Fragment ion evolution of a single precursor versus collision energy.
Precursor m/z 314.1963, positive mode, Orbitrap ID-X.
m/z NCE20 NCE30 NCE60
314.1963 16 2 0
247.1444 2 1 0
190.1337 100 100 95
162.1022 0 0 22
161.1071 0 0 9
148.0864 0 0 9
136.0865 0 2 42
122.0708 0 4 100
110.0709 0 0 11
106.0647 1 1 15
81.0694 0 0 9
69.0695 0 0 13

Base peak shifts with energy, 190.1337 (C11H16N3+) first, then 122.0708 (C6H8N3+) at the top of the ramp.
{"adduct": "[M+H]+", "fragments": "190.1337 C11H16N3+, 162.1022 C9H12N3+, 136.0865 C7H10N3+, 122.0708 C6H8N3+, 110.0709 C5H8N3+, 69.0695 C5H9+", "formula": "C17H23N5O", "smiles": "Cc1cc(N2CCC(COc3ncnc(C)c3C)CC2)ncn1"}
